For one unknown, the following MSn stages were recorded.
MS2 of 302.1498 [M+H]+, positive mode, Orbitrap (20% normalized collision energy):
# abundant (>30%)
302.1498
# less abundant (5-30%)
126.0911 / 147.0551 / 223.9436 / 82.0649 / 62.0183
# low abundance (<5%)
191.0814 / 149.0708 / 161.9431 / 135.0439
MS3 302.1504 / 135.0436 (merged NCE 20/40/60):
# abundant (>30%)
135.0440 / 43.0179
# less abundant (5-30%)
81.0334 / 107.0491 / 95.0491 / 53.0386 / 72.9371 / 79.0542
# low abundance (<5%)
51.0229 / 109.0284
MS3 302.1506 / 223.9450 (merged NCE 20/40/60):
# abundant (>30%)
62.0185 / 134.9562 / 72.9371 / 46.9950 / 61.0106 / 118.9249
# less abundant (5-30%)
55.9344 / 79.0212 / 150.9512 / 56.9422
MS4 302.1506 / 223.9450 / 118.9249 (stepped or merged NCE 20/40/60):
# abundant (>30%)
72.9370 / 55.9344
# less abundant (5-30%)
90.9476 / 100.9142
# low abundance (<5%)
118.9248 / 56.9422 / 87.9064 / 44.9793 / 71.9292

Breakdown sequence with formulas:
C16H20N3O3+, minus C8H13N3O gives C8H7O2+
What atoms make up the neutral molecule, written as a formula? C16H19N3O3. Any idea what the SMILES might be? c1ccc2c(c1)OCC(c1noc(CC3CCNCC3)n1)O2.
